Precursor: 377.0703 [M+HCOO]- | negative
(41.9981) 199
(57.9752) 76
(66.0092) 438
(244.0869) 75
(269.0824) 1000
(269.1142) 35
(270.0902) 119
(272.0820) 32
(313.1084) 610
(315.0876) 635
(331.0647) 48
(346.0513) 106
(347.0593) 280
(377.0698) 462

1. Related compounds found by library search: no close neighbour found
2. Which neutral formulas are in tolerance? C9H18ClFN4O4S (-0.1 ppm), C18H12N4OS (-3.3 ppm), C13H15F2N2O4P (-5.0 ppm); 46 CHNOPSFCl formulas within 5 ppm
3. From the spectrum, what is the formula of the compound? C18H12N4OS
4. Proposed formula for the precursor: C19H13N4O3S-
5. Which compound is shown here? SCR7 pyrazine
6. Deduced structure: O=c1[nH]c(=S)[nH]c2nc(-c3ccccc3)c(-c3ccccc3)nc12
7. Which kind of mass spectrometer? Orbitrap ID-X
8. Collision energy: stepped or merged NCE 20/30/60
